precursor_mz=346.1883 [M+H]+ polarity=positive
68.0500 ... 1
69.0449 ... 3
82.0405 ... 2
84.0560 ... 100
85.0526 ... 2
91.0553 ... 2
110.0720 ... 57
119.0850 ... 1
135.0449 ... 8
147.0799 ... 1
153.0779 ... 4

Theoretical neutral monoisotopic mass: 345.1801
Molecular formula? C17H23N5O3
Label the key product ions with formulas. 153.0779 C6H9N4O+, 110.0720 C5H8N3+, 84.0560 C3H6N3+
Propose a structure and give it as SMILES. CC(NC(=O)NCC(C)(C)c1ccc2c(c1)OCO2)c1nncn1C
Instrument: Bruker timsTOF Pro 2
CE: 60 eV
CCS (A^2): 174.3
